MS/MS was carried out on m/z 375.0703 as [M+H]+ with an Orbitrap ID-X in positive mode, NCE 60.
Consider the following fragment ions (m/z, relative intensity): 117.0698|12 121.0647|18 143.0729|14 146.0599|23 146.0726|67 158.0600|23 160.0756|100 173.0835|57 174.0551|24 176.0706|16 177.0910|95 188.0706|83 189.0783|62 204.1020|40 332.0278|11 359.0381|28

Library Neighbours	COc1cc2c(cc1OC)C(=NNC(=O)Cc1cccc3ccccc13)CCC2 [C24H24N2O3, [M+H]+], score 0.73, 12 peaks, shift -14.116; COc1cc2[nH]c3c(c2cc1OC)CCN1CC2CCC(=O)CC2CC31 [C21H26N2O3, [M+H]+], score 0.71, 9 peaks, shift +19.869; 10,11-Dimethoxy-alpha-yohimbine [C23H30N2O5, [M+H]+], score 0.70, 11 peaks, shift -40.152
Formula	C18H19BrN2O2
Smiles	O(C)c1cc2c(cc1OC)CC(C)NN=C2c1ccc(Br)cc1
